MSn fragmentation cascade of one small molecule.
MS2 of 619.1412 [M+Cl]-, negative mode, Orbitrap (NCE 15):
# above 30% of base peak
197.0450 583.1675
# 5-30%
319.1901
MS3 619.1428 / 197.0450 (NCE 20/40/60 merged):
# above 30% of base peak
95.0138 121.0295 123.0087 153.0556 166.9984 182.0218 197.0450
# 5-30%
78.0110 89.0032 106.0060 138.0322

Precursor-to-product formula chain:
C26H32ClO15-, minus C17H23ClO10 gives C9H9O5-
- Top-ranked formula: C26H32O15
- Likely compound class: Tannins / Hydrolyzable tannins
- Can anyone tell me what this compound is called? Seguinoside F
- What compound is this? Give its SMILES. COc1cc(C(=O)OCC2(O)COC(OC3C(Oc4ccc(O)cc4)OC(CO)C(O)C3O)C2O)cc(OC)c1O
